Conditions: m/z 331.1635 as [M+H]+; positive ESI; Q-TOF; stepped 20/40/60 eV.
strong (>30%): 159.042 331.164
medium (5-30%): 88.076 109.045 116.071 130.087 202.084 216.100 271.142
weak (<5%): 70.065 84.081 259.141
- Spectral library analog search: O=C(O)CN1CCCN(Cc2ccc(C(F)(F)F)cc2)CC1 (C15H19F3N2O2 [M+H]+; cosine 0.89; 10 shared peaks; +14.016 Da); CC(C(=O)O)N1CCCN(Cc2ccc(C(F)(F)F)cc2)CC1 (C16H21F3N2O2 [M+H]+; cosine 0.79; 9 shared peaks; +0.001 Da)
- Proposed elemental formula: C16H21F3N2O2
- Elucidated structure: O=C(O)CCN1CCCN(Cc2ccc(C(F)(F)F)cc2)CC1
